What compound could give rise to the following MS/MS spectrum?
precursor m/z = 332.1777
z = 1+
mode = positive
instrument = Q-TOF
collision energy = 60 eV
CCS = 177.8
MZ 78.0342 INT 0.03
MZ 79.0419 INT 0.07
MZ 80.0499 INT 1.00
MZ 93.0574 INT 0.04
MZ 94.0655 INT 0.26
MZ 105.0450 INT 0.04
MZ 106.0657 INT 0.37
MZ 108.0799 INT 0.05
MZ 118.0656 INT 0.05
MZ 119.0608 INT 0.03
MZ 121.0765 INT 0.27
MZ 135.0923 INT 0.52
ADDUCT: [M+H]+
NEUTRAL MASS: 331.1696
FORMULA: C18H22FN3O2
RDBE: 9
GROUPS: urea, benzene ring, pyridine, aryl fluoride
SMILES: CC(CNC(=O)N(C)C(C)c1ccncc1)Oc1ccccc1F
